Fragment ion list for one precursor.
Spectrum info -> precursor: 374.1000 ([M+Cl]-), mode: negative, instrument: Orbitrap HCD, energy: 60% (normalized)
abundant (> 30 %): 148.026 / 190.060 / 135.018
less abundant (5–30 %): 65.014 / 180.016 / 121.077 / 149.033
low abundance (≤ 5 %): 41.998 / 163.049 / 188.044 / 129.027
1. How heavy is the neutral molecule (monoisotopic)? 339.1307
2. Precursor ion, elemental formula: C15H16ClF3N5O-
3. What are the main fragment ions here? 190.060 C7H7F3N3-; 149.033 C5H4F3N2-; 135.018 C4H2F3N2-; 121.077 C7H9N2-; 65.014 C3HN2-
4. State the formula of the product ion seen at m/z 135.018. C4H2F3N2-
5. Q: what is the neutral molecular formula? C15H16F3N5O
6. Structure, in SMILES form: Cc1cc(NC(=O)N2CCn3nc(C(F)(F)F)cc3C2)cc(C)n1
